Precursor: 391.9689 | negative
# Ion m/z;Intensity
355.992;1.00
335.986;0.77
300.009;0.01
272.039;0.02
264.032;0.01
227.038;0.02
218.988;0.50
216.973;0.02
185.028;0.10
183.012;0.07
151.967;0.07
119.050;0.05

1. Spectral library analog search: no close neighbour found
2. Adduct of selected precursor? [M+Cl]-
3. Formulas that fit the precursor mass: C21H5ClFNO2 (+0.6 ppm), C12H8ClN3O8 (-1.4 ppm), C12H14Cl2FNO4S (-2.7 ppm); 69 CHNOPSFCl formulas within 5 ppm
4. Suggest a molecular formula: C12H14Cl2FNO4S
5. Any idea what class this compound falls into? Benzene and substituted derivatives / Benzenesulfonyl compounds
6. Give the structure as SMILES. CS(=O)(=O)c1ccc(C(O)C(CF)NC(=O)C(Cl)Cl)cc1
7. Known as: Florfenicol
8. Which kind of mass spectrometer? Orbitrap ID-X
9. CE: NCE 20
